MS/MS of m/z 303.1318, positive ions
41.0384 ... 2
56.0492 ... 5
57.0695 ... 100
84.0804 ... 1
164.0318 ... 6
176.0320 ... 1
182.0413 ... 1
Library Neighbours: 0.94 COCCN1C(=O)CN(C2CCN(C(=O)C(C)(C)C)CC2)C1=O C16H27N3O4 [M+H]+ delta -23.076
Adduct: [M+H]+
Neutral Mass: 302.1242
Formula: C14H17F3N2O2
Fragments: 164.0318 C6H5F3NO+, 57.0695 C4H9+, 56.0492 C3H6N+
Diagnostic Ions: 57.0695 = butyl cation
Rdbe: 6
Smiles: CC(C)(C)C(=O)N1CC(Oc2ccnc(C(F)(F)F)c2)C1
Instrument: Orbitrap ID-X
Collision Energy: NCE 60%
